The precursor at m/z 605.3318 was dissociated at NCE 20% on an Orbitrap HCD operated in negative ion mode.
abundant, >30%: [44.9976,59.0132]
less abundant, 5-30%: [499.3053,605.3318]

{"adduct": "[M+HCOO]-", "formula": "C32H48O8", "precursor_ion": "C33H49O10-", "class": "Lipids and lipid-like molecules / Steroids and steroid derivatives", "smiles": "CC(=O)OC(C)(C)C=CC(=O)C(C)(O)C1C(O)CC2(C)C3CC=C4C(CC(O)C(O)C4(C)C)C3(C)C(=O)CC12C", "name": "CUCURBITACIN Q1", "main_family": "Elaeocarpaceae"}
